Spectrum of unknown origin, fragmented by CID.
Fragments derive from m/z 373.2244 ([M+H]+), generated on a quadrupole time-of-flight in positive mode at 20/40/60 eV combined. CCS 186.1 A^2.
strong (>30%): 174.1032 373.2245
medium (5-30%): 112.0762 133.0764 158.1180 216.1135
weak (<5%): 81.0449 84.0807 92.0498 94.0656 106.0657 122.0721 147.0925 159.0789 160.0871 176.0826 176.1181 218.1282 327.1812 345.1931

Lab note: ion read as [M+H]+, so M = 373.2244 - 1.0073 = 372.2171 Da.
Candidates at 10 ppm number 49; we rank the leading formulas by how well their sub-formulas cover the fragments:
C11H30FN8O3P +2.3 ppm, 89%
C20H28N4O3 +2.6 ppm, 89%
C14H29N8O2P +5.4 ppm, 82%
C13H25FN10O2 +6.8 ppm, 81%
Equal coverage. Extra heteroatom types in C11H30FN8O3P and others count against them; C20H28N4O3 stands (+2.6 ppm, RDBE 9).
MS2 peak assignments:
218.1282 C12H16N3O+, loss of C8H13NO2
216.1135 C12H14N3O+, loss of C8H15NO2
174.1032 C10H12N3+, loss of C10H17NO3
158.1180 C8H16NO2+, loss of C12H13N3O
112.0762 C6H10NO+, loss of C14H19N3O2
Solution: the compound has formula C20H28N4O3 and SMILES CCOC(=O)C1CCN(C(=O)CCc2c(C)nc3cc(C)nn3c2C)CC1.
